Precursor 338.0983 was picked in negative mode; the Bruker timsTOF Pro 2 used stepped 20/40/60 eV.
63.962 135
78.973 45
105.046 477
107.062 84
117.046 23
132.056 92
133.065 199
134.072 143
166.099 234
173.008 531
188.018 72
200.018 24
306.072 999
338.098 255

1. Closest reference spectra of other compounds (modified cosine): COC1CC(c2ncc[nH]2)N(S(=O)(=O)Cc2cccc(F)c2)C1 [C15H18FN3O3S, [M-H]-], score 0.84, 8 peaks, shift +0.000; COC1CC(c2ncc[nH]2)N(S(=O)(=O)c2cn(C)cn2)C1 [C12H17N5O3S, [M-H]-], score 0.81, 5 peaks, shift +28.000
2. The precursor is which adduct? [M-H]-
3. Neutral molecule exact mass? 339.1053
4. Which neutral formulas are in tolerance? C15H18FN3O3S (+0.8 ppm), C9H19FN7O2PS (+3.9 ppm), C7H14F5N7O3 (-6.6 ppm), C19H18NO3P (+9.3 ppm); 73 CHNOPSFCl formulas within 10 ppm
5. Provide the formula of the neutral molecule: C15H18FN3O3S
6. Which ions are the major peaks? 306.072 C14H13FN3O2S-; 173.008 C7H6FO2S-; 105.046 C6H5N2-
7. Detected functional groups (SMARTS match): methoxy; sulfonamide; benzene ring; pyrrolidine; imidazole; aryl fluoride
8. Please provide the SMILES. C(c1ccc(F)cc1)S(=O)(=O)N1CC(OC)CC1c1ncc[nH]1
